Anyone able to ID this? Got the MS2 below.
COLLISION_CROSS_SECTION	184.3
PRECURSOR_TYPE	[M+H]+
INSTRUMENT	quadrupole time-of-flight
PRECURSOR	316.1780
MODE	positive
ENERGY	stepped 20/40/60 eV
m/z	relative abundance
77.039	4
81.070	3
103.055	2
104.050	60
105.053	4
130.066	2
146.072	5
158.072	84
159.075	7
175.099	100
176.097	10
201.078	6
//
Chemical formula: C16H21N5O2
Write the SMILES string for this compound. C(=O)(NCc1nc(-c2ccccc2)n[nH]1)NC1CCC(O)CC1
